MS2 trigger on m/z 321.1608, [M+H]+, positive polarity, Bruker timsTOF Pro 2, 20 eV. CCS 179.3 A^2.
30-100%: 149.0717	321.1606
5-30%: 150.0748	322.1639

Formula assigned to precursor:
C20H21N2O2+
Neutral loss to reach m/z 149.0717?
C12H12O
Give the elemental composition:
C20H20N2O2
From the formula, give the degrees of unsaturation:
12
SMILES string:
Cc1ccnc(C)c1NC(=O)Cc1coc2cc3c(cc12)CCC3
